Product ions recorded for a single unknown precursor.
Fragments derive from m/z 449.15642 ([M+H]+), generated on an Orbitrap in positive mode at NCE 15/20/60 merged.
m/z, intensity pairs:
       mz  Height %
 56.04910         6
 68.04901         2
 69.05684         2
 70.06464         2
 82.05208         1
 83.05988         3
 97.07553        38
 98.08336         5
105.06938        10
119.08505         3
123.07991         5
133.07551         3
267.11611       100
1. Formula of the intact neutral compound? C20H22F2N6O2S
2. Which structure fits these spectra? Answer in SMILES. Cc1ccc(S(=O)(=O)N2CCN(Cc3nnnn3-c3ccc(F)c(F)c3)CC2)c(C)c1
